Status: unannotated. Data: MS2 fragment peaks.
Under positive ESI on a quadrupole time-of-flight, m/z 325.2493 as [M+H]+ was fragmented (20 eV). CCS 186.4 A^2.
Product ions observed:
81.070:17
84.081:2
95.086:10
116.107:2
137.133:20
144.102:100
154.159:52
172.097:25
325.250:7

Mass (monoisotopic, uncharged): 324.2413
Give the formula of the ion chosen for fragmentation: C18H33N2O3+
MS2 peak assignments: 172.097 C8H14NO3+; 154.159 C10H20N+; 144.102 C7H14NO2+
Ion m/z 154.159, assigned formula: C10H20N+
Seeing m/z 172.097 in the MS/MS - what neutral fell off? C10H19N
Formula: C18H32N2O3
What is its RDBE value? 4
Functional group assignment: amide, methoxy
Give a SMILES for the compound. COCC(=O)NC(C(=O)NCC1CC1C1CCCCC1)C(C)C
